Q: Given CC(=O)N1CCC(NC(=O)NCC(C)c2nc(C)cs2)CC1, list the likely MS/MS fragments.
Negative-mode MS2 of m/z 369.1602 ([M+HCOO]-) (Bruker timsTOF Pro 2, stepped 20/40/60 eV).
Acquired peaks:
mass	RA %
125.0722	7
126.0395	18
184.1094	100
196.1097	43
323.1611	7
325.1857	5
369.1566	2
CCS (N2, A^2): 209.0
